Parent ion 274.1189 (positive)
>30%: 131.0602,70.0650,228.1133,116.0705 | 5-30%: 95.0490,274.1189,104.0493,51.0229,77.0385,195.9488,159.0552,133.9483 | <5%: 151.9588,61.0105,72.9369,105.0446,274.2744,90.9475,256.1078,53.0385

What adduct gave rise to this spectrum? [M+H]+
Based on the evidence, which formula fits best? C14H15N3O3
Precursor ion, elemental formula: C14H16N3O3+
Write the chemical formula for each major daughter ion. 228.1133 C13H14N3O+; 159.0552 C9H7N2O+; 131.0602 C8H7N2+; 116.0705 C5H10NO2+; 95.0490 C6H7O+; 77.0385 C6H5+; 70.0650 C4H8N+; 51.0229 C4H3+
Determine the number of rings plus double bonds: 9
Tentative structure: O=C(O)C1CCCN1C(=O)Cc1[nH]nc2ccccc12
Instrument: Orbitrap ID-X, MSn scans merged into one pseudo-MS2
Energy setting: NCE 20/30/40/60 merged
